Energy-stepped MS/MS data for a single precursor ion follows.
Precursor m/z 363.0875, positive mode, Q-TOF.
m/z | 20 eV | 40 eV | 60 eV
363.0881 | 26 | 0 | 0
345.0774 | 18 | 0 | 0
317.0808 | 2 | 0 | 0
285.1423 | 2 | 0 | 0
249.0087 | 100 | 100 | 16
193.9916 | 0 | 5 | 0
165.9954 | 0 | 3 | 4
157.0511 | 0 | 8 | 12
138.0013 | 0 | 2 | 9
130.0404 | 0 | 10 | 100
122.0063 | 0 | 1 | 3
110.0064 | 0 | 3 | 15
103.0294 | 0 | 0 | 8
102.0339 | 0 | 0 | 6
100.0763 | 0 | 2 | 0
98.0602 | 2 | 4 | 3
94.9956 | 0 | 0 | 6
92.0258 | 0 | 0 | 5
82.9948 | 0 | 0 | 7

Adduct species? [M+H]+. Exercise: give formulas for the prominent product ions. 345.0774 C14H13N6O3S+, 249.0087 C9H5N4O3S+, 157.0511 C8H5N4+, 110.0064 C5H4NS+. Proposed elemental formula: C14H14N6O4S. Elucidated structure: CN1CCC(NC(=O)c2ccc3c(c2)S(=O)(=O)Nc2ncnn2-3)C1=O.
